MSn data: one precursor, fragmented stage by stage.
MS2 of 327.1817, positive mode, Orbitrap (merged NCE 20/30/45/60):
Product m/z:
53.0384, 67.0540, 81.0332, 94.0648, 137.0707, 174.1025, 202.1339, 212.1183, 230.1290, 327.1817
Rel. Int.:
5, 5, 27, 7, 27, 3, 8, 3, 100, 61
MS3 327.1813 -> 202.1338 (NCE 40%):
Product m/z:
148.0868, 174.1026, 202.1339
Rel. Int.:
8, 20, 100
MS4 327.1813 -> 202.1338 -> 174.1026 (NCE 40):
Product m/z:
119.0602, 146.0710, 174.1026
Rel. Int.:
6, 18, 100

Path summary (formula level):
C18H23N4O2+ -(C6H7NO2)-> C12H16N3+ -(C2H4)-> C10H12N3+
Adduct: [M+H]+
Formula: C18H22N4O2
Smiles: O=C(NCc1ccco1)C1CCCN(c2cc3c(nn2)CCC3)C1
